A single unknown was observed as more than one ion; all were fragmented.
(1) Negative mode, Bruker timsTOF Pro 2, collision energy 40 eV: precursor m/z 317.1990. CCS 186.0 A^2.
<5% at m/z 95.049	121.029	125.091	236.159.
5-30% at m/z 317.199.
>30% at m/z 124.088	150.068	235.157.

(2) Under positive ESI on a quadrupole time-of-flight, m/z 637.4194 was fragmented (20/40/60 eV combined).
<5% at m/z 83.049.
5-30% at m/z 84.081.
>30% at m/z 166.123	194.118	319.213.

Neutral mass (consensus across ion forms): 318.2063 from 317.1990 as [M-H]-, 318.2061 from 637.4194 as [2M+H]+
Question: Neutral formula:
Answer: C17H26N4O2
Question: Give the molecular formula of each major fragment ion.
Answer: from the [M-H]- precursor, 235.157 C12H19N4O-; 150.068 C7H8N3O-; 124.088 C6H10N3-
Question: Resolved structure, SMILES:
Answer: CCCc1cc(NC(=O)C2CCCCN2C(=O)C2CC2C)n[nH]1
